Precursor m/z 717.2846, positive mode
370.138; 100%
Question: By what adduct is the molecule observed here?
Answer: [2M+Na]+
Question: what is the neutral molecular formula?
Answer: C17H21N3O5
Question: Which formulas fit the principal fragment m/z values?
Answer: 370.138 C17H21N3NaO5+
Question: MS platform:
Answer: Bruker timsTOF Pro 2
Question: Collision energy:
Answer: stepped 20/40/60 eV
Question: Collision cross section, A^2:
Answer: 248.5
